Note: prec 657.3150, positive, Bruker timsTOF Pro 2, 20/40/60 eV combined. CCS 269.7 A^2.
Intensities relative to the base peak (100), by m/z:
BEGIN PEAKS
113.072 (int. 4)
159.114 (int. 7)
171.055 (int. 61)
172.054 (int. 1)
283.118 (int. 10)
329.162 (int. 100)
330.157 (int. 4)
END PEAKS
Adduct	[2M+H]+
Formula	C17H20N4O3
Smiles	CCOC(=O)N1CCN(C(=O)c2cc(-c3ccccc3)[nH]n2)CC1
